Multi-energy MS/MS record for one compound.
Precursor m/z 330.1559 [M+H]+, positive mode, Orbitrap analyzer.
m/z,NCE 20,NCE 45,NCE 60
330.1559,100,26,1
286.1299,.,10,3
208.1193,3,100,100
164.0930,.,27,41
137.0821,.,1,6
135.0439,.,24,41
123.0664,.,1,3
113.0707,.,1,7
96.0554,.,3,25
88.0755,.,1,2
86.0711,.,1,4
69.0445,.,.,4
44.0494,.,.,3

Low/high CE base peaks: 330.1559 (C16H20N5O3+) / 208.1193 (C9H14N5O+).
{"fragments": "286.1299 C14H16N5O2+, 208.1193 C9H14N5O+, 164.0930 C7H10N5+, 135.0439 C8H7O2+", "formula": "C16H19N5O3", "smiles": "Nc1nc(N2CCOCC2)nc(N)c1Cc1ccc2c(c1)OCO2"}
